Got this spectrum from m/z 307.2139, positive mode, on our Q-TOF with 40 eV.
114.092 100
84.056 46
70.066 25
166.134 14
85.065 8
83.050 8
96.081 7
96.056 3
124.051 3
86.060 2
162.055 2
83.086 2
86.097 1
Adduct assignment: [M+H]+
Candidate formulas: C13H27FN4O3 (-0.3 ppm), C16H26N4O2 (+3.4 ppm), C13H30N4O2S (-7.6 ppm), C21H26N2 (-9.7 ppm); 12 CHNOPSFCl formulas within 10 ppm
What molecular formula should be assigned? C16H26N4O2
Determine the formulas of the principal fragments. 166.134 C9H16N3+, 114.092 C6H12NO+, 96.081 C6H10N+, 85.065 C5H9O+, 84.056 C3H6N3+, 83.050 C5H7O+, 70.066 C4H8N+
Neutral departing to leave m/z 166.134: C7H11NO2
Deduced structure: O=C(CNCC1CCCO1)Nc1ccnn1C1CCCCC1
